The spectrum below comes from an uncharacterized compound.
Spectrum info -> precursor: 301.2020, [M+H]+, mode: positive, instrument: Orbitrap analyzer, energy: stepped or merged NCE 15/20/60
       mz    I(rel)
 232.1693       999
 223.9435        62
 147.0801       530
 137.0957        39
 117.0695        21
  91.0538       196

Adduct [M+H]+ -> M = 301.2020 - 1.0073 = 300.1947 Da
How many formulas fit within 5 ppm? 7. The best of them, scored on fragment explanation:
C17H24N4O -1.0 ppm, 97%
C16H28O5 +3.5 ppm, 2%
C10H21FN10 +4.2 ppm, 12%
C14H25FN4O2 -4.8 ppm, 67%
Result: C17H24N4O explains the most MS/MS signal at -1.0 ppm, RDBE 8.
My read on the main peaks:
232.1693 C15H22NO+, loss of C2H3N3
147.0801 C10H11O+, loss of C7H14N4
91.0538 C7H7+, loss of C10H18N4O; benzyl/tropylium
Here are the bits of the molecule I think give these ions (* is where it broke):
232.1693 *CC(NC(=O)c1ccc(CCC)cc1)C(C)C
147.0801 *C(=O)c1ccc(CCC)cc1
91.0538 *Cc1ccc(*)cc1
Match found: C17H24N4O / CCCc1ccc(C(=O)NC(Cn2ccnn2)C(C)C)cc1
